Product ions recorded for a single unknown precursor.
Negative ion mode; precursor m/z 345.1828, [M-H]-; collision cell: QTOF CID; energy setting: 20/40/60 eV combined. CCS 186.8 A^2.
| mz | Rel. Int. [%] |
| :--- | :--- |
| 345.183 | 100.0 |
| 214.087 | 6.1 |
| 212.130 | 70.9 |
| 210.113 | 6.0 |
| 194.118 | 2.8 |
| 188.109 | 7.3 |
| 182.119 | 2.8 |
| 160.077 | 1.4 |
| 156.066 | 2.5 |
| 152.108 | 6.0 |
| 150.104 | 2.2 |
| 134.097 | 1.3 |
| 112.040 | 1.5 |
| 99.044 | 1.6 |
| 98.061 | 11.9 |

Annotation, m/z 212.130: C11H18NO3-. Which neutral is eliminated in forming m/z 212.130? C8H7NO. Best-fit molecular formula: C19H26N2O4. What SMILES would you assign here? C1COCCC1(CO)NC(=O)C1CCC(=O)N(Cc2ccccc2)C1.
